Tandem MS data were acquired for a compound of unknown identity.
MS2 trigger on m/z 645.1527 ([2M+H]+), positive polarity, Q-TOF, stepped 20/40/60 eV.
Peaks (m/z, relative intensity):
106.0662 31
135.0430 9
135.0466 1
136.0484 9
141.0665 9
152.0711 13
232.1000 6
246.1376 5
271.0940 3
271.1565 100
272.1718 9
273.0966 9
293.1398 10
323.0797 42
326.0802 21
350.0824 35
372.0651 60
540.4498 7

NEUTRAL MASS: 322.0720
FRAGMENTS: 323.0797 C15H16ClN2O4+; 152.0711 C8H10NO2+; 106.0662 C7H8N+
FORMULA: C15H15ClN2O4
SMILES: Cc1noc(Cl)c1CCC(=O)NC(C(=O)O)c1ccccc1
